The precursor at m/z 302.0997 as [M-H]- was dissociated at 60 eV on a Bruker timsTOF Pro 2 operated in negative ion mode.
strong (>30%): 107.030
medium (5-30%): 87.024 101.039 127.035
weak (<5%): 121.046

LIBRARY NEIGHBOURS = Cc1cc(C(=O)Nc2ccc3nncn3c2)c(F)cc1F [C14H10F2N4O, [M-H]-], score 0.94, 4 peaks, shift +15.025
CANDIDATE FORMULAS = C17H15F2NO2 (-0.4 ppm), C12H16ClF2N5 (+2.5 ppm), C8H18FN3O8 (-2.7 ppm), C20H14FNO (+3.4 ppm), C7H19ClFN7OS (+8.4 ppm); 45 CHNOPSFCl formulas within 10 ppm
FORMULA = C17H15F2NO2
FRAGMENTS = 127.035 C7H5F2-; 121.046 C8H6F-; 107.030 C7H4F-; 101.039 C8H5-; 87.024 C7H3-
SMILES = O=C(NC1(c2ccccc2)COC1)c1ccc(C(F)F)cc1
